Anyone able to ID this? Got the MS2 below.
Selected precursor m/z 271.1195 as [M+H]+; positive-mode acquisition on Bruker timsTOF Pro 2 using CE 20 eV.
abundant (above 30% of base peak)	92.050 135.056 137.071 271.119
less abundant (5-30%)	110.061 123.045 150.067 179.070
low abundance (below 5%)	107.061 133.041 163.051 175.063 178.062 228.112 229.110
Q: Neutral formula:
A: C14H14N4O2
Q: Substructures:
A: aniline nitrogen, pyridine, furan
Q: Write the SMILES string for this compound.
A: c1(C)oc(C)cc1-c1nnc(NCc2cccnc2)o1
